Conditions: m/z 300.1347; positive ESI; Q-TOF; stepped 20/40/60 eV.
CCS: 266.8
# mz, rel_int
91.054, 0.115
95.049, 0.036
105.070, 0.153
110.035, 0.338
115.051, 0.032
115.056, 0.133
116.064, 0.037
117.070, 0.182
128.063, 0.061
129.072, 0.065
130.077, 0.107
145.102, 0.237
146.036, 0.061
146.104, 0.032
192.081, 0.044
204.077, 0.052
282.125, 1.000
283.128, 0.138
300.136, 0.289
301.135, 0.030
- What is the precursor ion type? [M+H]+
- Candidate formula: C16H17N3O3
- Precursor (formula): C16H18N3O3+
- Which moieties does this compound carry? carboxylic acid, amide, benzene ring, pyrazole
- Predicted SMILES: CC1(c2ccccc2)CC(C(=O)Nc2cc(C(=O)O)[nH]n2)C1
